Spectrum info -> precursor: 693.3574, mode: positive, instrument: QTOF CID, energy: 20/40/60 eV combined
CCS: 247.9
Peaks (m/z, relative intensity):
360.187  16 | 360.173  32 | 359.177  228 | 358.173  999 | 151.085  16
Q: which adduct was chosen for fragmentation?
[2M+Na]+
Proposed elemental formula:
C17H25N3O4
Assign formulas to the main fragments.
358.173 C17H25N3NaO4+
Give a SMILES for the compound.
COc1ccc(CCNC(=O)N2CCCC(C(N)=O)C2)cc1OC
What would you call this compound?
N1-[2-(3,4-dimethoxyphenyl)ethyl]piperidine-1,3-dicarboxamide
